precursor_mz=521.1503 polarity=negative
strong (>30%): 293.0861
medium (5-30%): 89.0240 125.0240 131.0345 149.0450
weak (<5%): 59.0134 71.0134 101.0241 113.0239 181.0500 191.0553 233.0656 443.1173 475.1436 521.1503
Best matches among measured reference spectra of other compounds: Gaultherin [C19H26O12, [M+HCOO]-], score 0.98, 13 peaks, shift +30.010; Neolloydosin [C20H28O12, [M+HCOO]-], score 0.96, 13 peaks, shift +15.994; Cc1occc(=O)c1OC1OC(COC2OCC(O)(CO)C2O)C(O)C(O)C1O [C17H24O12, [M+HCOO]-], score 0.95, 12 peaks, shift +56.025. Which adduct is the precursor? [M+HCOO]-. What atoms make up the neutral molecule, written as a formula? C20H28O13. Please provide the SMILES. COC(=O)c1ccc(OC)cc1OC1OC(COC2OCC(O)C(O)C2O)C(O)C(O)C1O. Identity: Primeverin. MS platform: Orbitrap ID-X. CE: NCE 15.
